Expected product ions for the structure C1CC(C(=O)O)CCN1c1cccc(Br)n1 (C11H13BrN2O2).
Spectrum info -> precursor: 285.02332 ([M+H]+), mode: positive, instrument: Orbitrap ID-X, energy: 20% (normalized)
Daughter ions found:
184.97090 (0.107) [C6H6BrN2+]; 239.01782 (0.193) [C10H12BrN2+]; 267.01279 (0.517) [C11H12BrN2O+]; 285.02335 (1.000) [C11H14BrN2O2+]
